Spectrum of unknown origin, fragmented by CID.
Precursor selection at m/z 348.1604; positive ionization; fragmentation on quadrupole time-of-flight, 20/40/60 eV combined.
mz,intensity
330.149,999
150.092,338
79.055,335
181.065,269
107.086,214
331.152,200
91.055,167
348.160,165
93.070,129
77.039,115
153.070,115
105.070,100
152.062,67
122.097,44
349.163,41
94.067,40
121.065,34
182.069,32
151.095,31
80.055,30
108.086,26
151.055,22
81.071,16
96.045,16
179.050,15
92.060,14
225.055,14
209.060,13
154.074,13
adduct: [M+H]+
formula: C22H21NO3
groups: carboxylic acid; amide; benzene ring; pyrrolidine
smiles: O=C(O)c1ccccc1-c1ccccc1C(=O)N1CC2CC=CCC2C1
